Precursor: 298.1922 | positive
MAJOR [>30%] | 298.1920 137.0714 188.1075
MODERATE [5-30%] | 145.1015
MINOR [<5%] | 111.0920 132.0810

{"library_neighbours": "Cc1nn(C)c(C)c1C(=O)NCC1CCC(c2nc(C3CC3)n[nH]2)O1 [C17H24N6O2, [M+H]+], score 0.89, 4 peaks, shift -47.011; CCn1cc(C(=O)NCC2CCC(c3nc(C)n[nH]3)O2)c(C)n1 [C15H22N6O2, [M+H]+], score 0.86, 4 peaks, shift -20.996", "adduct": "[M+H]+", "candidate_formulas": "C18H23N3O (+2.7 ppm), C16H28NO2P (-2.8 ppm), C10H27N5O3S (+4.9 ppm), C13H29FNO3P (-6.7 ppm); 14 CHNOPSFCl formulas within 10 ppm", "formula": "C18H23N3O", "groups": "amide; benzene ring; pyrazole", "smiles": "CCC1c2ccccc2CCN1C(=O)c1c(C)nn(C)c1C", "name": "1-ethyl-2-(1,3,5-trimethyl-1H-pyrazole-4-carbonyl)-1,2,3,4-tetrahydroisoquinoline", "instrument": "Bruker timsTOF Pro 2", "collision_energy": "20 eV", "ccs": "170.4"}
